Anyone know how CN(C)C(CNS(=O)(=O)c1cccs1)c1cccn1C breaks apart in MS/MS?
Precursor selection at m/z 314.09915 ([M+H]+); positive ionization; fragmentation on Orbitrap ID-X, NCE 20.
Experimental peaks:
HIGH, 30-100%	122.08337 [C7H10N2+]	269.04135 [C11H13N2O2S2+]
MID, 5-30%	121.07554 [C7H9N2+]
